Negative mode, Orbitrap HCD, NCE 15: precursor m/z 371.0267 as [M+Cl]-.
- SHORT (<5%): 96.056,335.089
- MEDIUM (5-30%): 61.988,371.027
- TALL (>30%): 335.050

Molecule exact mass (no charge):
336.0586
Top-ranked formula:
C14H17BrN4O
Determine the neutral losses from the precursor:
ClH (hydrogen chloride) to 335.050
DBE:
8
Canonical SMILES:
Cc1nc(C)n(CC(C)C(=O)Nc2ccc(Br)cc2)n1
What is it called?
N-(4-bromophenyl)-3-(3,5-dimethyl-1H-1,2,4-triazol-1-yl)-2-methylpropanamide
